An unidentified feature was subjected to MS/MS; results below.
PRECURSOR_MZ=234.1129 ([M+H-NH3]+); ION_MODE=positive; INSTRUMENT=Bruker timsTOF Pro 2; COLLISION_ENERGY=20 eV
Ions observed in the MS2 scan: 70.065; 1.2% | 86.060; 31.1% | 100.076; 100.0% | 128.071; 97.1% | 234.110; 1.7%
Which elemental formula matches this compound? C13H18N2O3
Report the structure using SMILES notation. NCc1ccc(OCC(=O)N2CCOCC2)cc1
